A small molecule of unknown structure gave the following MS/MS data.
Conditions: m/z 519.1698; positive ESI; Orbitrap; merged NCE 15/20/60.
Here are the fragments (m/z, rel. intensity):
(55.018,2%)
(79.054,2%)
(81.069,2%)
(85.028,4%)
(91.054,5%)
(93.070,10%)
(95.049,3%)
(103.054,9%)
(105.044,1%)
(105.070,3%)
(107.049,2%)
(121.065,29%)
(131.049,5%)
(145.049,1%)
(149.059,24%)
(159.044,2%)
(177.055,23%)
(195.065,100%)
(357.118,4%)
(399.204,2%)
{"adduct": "[M+H]+", "precursor_ion": "C22H31O14+", "formula": "C22H30O14", "np_class": "Terpenoids > Monoterpenoids", "smiles": "C=CC1C2=CCOC(=O)C2=COC1OC1OC(COC2OC(CO)C(O)C(O)C2O)C(O)C(O)C1O", "name": "6'-O-beta-D-Glucosylgentiopicroside"}
